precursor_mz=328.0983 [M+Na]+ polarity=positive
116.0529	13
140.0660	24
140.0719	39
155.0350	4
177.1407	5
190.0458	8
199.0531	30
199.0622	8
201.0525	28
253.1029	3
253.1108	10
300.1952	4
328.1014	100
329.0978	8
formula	C16H19NO3S
fragments	253.1108 C16H15NO2+, 201.0525 C10H10NaO3+, 190.0458 C8H9NNaO3+, 155.0350 C8H6NNaO+, 140.0719 C7H10NO2+, 116.0529 C5H10NS+
smiles	O=C(O)C1CCC(NC(=O)C2CSc3ccccc32)CC1
instrument	Bruker timsTOF Pro 2
collision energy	20 eV
ccs	180.1
